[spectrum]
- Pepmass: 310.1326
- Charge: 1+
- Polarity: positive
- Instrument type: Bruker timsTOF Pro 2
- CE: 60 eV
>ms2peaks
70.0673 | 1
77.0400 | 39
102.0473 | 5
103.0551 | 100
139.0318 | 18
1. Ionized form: [M+H]+
2. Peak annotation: 139.0318 C8H8Cl+, 103.0551 C8H7+, 77.0400 C6H5+
3. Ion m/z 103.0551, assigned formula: C8H7+
4. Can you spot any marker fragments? 77.0400 = phenyl
5. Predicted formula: C15H20ClN3O2
6. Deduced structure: CC(c1ccccc1Cl)N(CCC(=O)NC(N)=O)C1CC1
